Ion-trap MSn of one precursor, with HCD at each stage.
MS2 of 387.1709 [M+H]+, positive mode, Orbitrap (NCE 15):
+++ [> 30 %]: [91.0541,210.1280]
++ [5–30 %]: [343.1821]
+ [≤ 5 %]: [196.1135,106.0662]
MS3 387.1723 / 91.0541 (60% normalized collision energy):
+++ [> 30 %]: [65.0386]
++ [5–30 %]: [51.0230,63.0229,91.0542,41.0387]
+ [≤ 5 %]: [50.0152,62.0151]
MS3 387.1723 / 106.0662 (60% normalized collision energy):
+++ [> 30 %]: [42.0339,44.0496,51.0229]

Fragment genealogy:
C21H24FN2O4+, minus C14H17FN2O4 gives C7H7+
C21H24FN2O4+, minus C17H15NO3 gives C4H9FNO+
What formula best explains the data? C21H23FN2O4. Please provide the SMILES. CC(NC(=O)C(Cc1ccccc1)NC(=O)OCc1ccccc1)C(=O)CF.
